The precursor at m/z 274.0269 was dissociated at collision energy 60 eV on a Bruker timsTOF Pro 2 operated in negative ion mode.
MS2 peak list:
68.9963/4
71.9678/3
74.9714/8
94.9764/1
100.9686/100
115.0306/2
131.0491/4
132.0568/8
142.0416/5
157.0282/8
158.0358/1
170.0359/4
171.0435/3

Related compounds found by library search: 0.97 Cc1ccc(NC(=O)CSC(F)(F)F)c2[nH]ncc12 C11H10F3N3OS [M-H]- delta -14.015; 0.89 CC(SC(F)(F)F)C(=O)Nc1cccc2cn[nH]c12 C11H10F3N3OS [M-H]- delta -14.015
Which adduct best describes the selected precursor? [M-H]-
What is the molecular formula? C10H8F3N3OS
Putative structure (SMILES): O=C(CSC(F)(F)F)Nc1cccc2cn[nH]c12
